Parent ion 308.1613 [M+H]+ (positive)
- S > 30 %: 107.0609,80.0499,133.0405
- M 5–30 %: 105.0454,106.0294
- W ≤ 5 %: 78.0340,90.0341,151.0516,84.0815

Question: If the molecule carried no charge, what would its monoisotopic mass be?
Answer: 307.1532
Question: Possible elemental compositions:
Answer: C15H21N3O4 (+2.7 ppm), C16H22FN3S (+7.1 ppm), C10H19F2N7O2 (-9.1 ppm); 22 CHNOPSFCl formulas within 10 ppm
Question: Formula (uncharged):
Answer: C15H21N3O4
Question: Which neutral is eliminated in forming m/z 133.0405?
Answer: C8H17NO3
Question: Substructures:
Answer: ester, methoxy, urea, pyridine
Question: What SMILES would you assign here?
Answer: n1c(CC(=O)OC)cccc1NC(=O)NC1(COC)CCC1
Question: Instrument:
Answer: Bruker timsTOF Pro 2
Question: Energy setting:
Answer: 60 eV
Question: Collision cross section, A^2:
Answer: 172.5
